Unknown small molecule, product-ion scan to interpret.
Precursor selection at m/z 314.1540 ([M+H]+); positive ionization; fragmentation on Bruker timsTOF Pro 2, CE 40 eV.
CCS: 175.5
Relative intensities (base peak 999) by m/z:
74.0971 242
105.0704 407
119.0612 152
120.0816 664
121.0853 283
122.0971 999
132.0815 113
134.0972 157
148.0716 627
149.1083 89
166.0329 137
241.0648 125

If [M+H]+ is correct, the neutral compound is 314.1540 - 1.0073 = 313.1467 Da.
Entry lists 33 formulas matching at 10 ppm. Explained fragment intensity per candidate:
C12H17F2N7O +1.5 ppm, 74%
C14H23N3O3S +2.3 ppm, 84%
C15H16FN7 +5.1 ppm, 74%
C14H20FN3O4 +9.4 ppm, 78%
C11H19N7O4 -10.0 ppm, 81%
Only C14H23N3O3S explains m/z 241.0648, assigning it to C10H13N2O3S+; C11H19N7O4 does not.
Chosen: C14H23N3O3S. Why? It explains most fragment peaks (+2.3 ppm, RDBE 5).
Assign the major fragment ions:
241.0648 C10H13N2O3S+, loss of C4H11N
134.0972 C9H12N+, loss of C5H12N2O3S
122.0971 C8H12N+, loss of C6H12N2O3S
120.0816 C8H10N+, loss of C6H14N2O3S
119.0612 C7H7N2+, loss of C7H17NO3S
105.0704 C8H9+, loss of C6H15N3O3S
74.0971 C4H12N+, loss of C10H12N2O3S
Everything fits CCc1cccc(NC(=O)CNS(=O)(=O)N(C)C(C)C)c1, a C14H23N3O3S molecule.
